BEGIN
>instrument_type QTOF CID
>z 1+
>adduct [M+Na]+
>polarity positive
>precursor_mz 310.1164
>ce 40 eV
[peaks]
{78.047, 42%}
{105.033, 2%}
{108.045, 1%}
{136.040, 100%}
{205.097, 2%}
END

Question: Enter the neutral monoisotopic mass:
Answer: 287.1270
Question: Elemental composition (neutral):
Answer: C15H17N3O3
Question: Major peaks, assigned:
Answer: 136.040 C7H6NO2+; 78.047 C6H6+
Question: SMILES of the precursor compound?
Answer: Cc1cc(CN(Cc2ccccc2[N+](=O)[O-])C2CC2)no1
